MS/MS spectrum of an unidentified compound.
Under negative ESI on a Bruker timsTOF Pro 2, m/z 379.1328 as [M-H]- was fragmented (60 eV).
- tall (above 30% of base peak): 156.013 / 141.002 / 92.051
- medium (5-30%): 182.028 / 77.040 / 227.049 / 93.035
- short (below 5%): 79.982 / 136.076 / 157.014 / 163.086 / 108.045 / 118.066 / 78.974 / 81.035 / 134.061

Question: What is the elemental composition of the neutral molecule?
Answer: C18H24N2O5S
Question: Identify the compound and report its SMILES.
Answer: C1(C(=O)OC)C2CCC(C2)C1NC(=O)C(C)NS(=O)(=O)c1ccccc1
Question: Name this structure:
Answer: methyl (1RS,2SR,3RS,4SR)-3-[(2S)-2-benzenesulfonamidopropanamido]bicyclo[2.2.1]heptane-2-carboxylate
